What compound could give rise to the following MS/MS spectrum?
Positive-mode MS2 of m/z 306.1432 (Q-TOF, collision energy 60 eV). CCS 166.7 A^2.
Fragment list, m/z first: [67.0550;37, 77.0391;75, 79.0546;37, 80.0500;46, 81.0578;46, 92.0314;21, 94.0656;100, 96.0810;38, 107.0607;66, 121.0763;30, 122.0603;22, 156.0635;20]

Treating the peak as [M+H]+ leaves a neutral of 306.1432 - 1.0073 = 305.1359 Da.
Neutral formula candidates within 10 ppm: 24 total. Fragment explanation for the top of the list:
C9H20N7O3P -2.0 ppm, 100%
C10H20ClN7O2 -2.5 ppm, 100%
C13H18F3N3O2 +2.7 ppm, 100%
C11H15N9O2 +3.5 ppm, 100%
C10H19N5O6 +7.8 ppm, 100%
While C13H18F3N3O2 and C11H15N9O2 explain an equal share of the peaks, the assignment goes to C13H18F3N3O2 (+2.7 ppm, RDBE 5).
The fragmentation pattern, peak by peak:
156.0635 C5H9F3NO+, loss of C8H10N2O
121.0763 C7H9N2+, loss of C6H10F3NO2
107.0607 C6H7N2+, loss of C7H12F3NO2
81.0578 C5H7N+, loss of C8H12F3N2O2
80.0500 C5H6N+, loss of C8H13F3N2O2
Note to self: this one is c1(C(=O)N(CC)CC(O)C(F)(F)F)cncnc1C(C)C, C13H18F3N3O2.
